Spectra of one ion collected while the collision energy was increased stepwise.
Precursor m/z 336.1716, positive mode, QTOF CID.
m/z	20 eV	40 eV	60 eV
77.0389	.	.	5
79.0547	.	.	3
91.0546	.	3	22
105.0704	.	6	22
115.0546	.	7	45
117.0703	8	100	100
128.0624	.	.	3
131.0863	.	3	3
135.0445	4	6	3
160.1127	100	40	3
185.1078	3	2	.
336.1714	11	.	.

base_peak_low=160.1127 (C11H14N+); base_peak_high=117.0703 (C9H9+)
Adduct	[M+H]+
Formula	C20H21N3O2
Smiles	COc1ccc(-c2nc(CN3CCCc4ccccc4C3)no2)cc1
